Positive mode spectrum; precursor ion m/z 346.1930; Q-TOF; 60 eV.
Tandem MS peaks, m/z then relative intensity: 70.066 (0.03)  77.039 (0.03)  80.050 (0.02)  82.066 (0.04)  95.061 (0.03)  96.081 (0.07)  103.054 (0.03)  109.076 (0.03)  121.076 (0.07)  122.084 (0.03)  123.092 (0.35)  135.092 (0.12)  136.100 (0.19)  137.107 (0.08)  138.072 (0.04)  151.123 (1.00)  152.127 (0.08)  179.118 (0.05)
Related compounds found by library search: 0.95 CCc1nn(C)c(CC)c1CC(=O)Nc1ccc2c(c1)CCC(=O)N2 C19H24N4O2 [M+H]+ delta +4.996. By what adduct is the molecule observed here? [M+H]+. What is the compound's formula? C19H24FN3O2. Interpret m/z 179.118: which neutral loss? C9H10FNO. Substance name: 2-(3,5-diethyl-1-methyl-1H-pyrazol-4-yl)-N-[3-(2-fluorophenyl)oxetan-3-yl]acetamide. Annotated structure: CCc1nn(C)c(CC)c1CC(=O)NC1(c2ccccc2F)COC1.
